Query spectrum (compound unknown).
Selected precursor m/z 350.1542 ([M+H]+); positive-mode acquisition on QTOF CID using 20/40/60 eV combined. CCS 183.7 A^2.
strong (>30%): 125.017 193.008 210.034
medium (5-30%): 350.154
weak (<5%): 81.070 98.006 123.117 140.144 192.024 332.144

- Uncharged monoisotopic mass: 349.1460
- Report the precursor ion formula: C17H24N3O3S+
- Can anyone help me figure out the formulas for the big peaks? 332.144 C17H22N3O2S+, 193.008 C8H5N2O2S+, 125.017 C5H5N2S+
- formula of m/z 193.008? C8H5N2O2S+
- What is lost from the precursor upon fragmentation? H2O (water) to 332.144
- what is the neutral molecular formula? C17H23N3O3S
- What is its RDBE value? 8
- Moieties: amide; alcohol; thiazole; pyrimidine
- Output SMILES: Cc1cn2c(=O)c(C(=O)NC(C)(CO)C3CCCCC3)cnc2s1
